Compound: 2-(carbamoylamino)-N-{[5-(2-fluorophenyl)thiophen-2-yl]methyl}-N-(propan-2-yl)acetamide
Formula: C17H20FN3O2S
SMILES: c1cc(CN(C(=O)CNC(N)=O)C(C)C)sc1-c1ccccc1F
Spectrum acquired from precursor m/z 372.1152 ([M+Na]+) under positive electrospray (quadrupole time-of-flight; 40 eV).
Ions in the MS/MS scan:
peak_mz <- c(191.032, 191.026, 193.029, 267.002, 73.047, 182.093, 164.079, 372.108, 192.042, 265.025, 267.008, 329.116, 355.085)
I <- c(100, 15, 9, 8, 8, 7, 5, 3, 3, 3, 3, 3, 2)
annotation <- c("C11H8FS+", NA, NA, NA, NA, NA, "C6H11N3NaO+", "C17H20FN3NaO2S+", NA, NA, NA, NA, "C17H17FN2NaO2S+")
Ion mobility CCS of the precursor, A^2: 179.2
